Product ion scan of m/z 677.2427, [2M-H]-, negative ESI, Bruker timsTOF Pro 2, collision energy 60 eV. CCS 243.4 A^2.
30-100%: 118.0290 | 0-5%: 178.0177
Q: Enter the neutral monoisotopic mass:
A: 339.1253
Q: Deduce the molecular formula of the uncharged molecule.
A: C15H21N3O4S
Q: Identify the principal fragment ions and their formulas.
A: 118.0290 C7H4NO-
Q: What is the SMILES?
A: CNS(=O)(=O)C1CCN(CC(O)COc2ccccc2C#N)C1
Q: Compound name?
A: 1-[3-(2-cyanophenoxy)-2-hydroxypropyl]-N-methylpyrrolidine-3-sulfonamide
